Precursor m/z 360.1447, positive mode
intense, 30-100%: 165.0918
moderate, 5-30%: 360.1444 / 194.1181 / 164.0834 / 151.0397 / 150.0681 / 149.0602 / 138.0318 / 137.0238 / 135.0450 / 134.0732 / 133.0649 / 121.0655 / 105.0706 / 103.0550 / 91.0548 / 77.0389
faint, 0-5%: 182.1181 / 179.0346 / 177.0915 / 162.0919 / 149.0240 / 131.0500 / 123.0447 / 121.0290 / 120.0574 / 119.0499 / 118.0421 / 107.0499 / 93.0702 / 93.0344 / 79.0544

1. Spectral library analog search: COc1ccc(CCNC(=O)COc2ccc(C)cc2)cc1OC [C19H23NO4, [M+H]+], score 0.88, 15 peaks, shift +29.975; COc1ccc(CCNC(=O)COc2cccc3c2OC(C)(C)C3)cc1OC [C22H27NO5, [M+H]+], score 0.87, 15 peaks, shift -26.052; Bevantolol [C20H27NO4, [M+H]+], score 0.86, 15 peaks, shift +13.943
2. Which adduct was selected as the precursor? [M+H]+
3. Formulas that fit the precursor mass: C19H21NO6 (+1.5 ppm), C11H24F2N5O2PS (+5.0 ppm), C10H26N5O5PS (-5.0 ppm), C14H25Cl2F2N3O (+8.8 ppm); 69 CHNOPSFCl formulas within 10 ppm
4. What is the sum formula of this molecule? C19H21NO6
5. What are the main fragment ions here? 165.0918 C10H13O2+, 151.0397 C8H7O3+, 150.0681 C9H10O2+
6. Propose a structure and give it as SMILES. COc1ccc(CCNC(=O)COc2ccc3c(c2)OCO3)cc1OC
7. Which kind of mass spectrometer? Bruker timsTOF Pro 2
8. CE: 20/40/60 eV combined
9. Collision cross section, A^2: 188.5
